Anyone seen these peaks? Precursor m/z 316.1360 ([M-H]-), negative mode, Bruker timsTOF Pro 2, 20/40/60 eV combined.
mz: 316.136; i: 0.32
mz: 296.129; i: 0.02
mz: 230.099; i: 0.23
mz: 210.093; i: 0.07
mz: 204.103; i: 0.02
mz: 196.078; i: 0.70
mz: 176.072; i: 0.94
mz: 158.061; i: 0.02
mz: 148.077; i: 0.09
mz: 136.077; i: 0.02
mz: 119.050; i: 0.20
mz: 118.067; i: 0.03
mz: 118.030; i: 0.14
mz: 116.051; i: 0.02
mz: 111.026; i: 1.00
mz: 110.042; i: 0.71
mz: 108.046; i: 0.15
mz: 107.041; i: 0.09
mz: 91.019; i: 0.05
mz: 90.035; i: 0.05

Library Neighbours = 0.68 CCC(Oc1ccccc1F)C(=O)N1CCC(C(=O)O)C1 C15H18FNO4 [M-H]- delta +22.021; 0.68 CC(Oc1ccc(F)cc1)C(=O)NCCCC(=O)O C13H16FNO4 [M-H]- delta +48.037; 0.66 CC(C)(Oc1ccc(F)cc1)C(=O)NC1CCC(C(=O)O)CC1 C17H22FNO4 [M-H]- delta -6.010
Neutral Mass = 317.1427
Formula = C18H20FNO3
Fragments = 196.078 C10H11FNO2-, 176.072 C10H10NO2-, 119.050 C8H7O-, 111.026 C6H4FO-, 108.046 C6H6NO-
Groups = amide, phenol, benzene ring, aryl fluoride
Smiles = c1ccc(O)c(CCNC(=O)C(CC)Oc2ccccc2F)c1
